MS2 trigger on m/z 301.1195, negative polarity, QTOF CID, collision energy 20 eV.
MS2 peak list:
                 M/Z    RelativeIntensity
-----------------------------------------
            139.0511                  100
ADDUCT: [M-H]-
NEUTRAL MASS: 302.1267
FORMULA: C16H18N2O4
SMILES: Cc1noc(C)c1C(=O)NCC(C)(C(=O)O)c1ccccc1
NAME: 3-[(3,5-dimethyl-1,2-oxazol-4-yl)formamido]-2-methyl-2-phenylpropanoic acid
